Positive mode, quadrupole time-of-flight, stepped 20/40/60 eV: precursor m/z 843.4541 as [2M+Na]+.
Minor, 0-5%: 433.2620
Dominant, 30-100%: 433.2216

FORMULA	C23H30N4O3
FRAGMENTS	433.2216 C23H30N4NaO3+
